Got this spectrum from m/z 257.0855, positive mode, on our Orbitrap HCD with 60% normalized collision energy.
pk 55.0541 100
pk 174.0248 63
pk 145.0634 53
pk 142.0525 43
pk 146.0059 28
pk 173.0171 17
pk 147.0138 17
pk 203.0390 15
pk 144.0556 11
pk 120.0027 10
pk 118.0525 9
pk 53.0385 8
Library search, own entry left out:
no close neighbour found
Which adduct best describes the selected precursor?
[M+H]+
Formulas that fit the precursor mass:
C13H12N4S (-0.2 ppm), C9H17FO5S (+0.6 ppm), C8H15F2N2O3P (-2.4 ppm), C8H16O9 (-4.7 ppm); 11 CHNOPSFCl formulas within 5 ppm
Composition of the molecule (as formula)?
C13H12N4S
Which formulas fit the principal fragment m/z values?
203.0390 C9H7N4S+, 55.0541 C4H7+, 53.0385 C4H5+
Class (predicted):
Organoheterocyclic compounds > Indoles and derivatives > Indoles
Title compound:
Rbin-1
In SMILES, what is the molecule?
C=C(C)CSc1nnc2c(n1)[nH]c1ccccc12
